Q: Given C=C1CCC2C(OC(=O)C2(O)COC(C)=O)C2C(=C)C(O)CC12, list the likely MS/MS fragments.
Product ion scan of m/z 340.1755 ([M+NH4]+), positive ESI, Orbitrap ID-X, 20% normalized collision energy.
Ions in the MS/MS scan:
**dominant (over 30%)** 217.1228 [C14H17O2+] 277.1441 [C16H21O4+]
**intermediate (5 to 30%)** 189.0913 [C12H13O2+] 189.1276 [C13H17O+] 199.1121 [C14H15O+] 227.1071 [C15H15O2+] 235.1334 [C14H19O3+] 259.1332 [C16H19O3+]
**minor (up to 5%)** 157.1012 [C12H13+] 171.1172 [C13H15+] 181.1016 [C14H13+] 305.1391 [C17H21O5+]
